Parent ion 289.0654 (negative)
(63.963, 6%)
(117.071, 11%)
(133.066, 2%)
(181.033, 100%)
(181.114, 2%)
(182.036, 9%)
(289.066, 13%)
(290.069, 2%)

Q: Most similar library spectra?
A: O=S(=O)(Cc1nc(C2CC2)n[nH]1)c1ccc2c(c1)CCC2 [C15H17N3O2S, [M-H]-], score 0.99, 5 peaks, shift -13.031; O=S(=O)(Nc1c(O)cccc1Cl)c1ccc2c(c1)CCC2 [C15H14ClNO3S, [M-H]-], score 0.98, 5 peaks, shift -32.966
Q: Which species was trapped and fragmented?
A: [M-H]-
Q: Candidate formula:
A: C14H14N2O3S
Q: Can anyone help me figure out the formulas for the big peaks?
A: 181.033 C9H9O2S-, 117.071 C9H9-, 63.963 O2S-
Q: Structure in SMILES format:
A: O=S(=O)(Nc1cccnc1O)c1ccc2c(c1)CCC2
Q: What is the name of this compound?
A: N-(2-hydroxypyridin-3-yl)-2,3-dihydro-1H-indene-5-sulfonamide
Q: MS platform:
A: Bruker timsTOF Pro 2
Q: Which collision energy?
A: stepped 20/40/60 eV
Q: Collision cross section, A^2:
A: 166.2
